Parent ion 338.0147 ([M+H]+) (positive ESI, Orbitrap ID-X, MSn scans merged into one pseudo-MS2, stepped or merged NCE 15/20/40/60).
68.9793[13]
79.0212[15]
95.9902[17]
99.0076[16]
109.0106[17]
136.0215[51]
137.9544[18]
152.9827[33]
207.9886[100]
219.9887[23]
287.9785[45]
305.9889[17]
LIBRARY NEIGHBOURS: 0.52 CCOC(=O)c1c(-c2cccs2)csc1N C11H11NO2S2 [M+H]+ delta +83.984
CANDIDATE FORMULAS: C9H12ClN5O3S2 (+1.2 ppm), C14H11NO5S2 (-1.3 ppm), C10H7F4N5S2 (-1.4 ppm), C13H11Cl2F2NO3 (-2.9 ppm), C8H17Cl2N3O3S2 (-4.2 ppm); 47 CHNOPSFCl formulas within 5 ppm
FORMULA: C14H11NO5S2
FRAGMENTS: 305.9889 C13H8NO4S2+; 287.9785 C13H6NO3S2+; 219.9887 C10H6NOS2+; 207.9886 C9H6NOS2+; 99.0076 C4H3O3+
SMILES: COC(=O)c1sc(-c2cccs2)cc1NC(=O)C=CC(=O)O
